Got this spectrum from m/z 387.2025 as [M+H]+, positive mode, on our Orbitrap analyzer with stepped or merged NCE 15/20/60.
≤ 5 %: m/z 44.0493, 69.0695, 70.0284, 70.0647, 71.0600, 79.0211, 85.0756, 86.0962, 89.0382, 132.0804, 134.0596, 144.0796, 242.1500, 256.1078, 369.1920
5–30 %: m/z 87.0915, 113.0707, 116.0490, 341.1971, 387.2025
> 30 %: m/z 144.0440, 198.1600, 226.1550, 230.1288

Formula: C20H26N4O4
Smiles: CCC(C)C(NC(=O)N1CCN(C(=O)c2cc3ccccc3[nH]2)CC1)C(=O)O
